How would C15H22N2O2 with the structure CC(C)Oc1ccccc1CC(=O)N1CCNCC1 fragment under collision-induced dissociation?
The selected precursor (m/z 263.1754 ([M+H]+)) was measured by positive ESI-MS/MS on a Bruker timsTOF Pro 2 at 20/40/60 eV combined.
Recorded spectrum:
pk 77.040 17 | pk 79.056 16 | pk 87.093 64 | pk 107.050 49 | pk 135.045 33 | pk 203.119 100 | pk 221.129 2 | pk 263.176 21
Collision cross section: 161.5
